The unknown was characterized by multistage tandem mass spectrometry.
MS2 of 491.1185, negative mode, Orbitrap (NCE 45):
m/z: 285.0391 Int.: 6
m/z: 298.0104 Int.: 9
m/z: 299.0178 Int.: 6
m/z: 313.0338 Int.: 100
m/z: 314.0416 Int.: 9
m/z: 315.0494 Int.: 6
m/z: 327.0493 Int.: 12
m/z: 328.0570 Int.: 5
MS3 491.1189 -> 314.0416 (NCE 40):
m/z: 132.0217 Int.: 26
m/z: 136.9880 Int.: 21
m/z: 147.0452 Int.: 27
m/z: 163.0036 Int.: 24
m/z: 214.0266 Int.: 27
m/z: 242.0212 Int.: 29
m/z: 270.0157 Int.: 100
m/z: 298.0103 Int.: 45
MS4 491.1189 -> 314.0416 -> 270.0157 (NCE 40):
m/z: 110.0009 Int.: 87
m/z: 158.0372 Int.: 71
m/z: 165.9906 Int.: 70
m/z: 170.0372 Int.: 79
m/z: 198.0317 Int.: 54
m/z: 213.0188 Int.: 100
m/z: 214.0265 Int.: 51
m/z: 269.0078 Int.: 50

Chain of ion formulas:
C23H23O12- -(C7H13O5)-> C16H10O7- -(C2H4O)-> C14H6O6-
1. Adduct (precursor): [M-H]-
2. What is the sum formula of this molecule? C23H24O12
3. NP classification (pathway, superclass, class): Shikimates and Phenylpropanoids > Flavonoids > Flavones
4. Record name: jaceoside
5. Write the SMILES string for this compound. COc1cc(-c2cc(=O)c3c(O)c(OC)c(OC4OC(CO)C(O)C(O)C4O)cc3o2)ccc1O
